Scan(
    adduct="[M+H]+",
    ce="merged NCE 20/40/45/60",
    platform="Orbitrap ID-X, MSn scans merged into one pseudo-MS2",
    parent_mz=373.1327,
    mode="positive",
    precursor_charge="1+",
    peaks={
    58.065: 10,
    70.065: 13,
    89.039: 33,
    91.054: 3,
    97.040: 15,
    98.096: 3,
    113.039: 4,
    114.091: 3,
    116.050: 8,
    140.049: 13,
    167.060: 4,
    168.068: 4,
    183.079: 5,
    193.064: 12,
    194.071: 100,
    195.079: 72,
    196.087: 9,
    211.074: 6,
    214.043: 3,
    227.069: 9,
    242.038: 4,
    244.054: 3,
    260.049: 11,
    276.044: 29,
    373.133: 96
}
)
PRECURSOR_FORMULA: C18H21N4O3S+. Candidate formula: C18H20N4O3S. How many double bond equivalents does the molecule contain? 11. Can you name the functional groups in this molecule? sulfonamide, benzene ring, morpholine, imidazole, pyrimidine. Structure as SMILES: CC1CN(S(=O)(=O)c2cccc(-c3cn4cccnc4n3)c2)CC(C)O1.
